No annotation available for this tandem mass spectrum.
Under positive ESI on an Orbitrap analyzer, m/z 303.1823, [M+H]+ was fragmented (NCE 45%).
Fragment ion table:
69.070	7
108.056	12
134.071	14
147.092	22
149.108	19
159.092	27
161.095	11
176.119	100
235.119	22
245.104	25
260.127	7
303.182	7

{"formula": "C16H22N4O2", "groups": "lactam; piperazine; imidazole", "name": "Aurantiamine", "smiles": "C=CC(C)(C)c1[nH]cnc1C=C1NC(=O)C(C(C)C)NC1=O"}
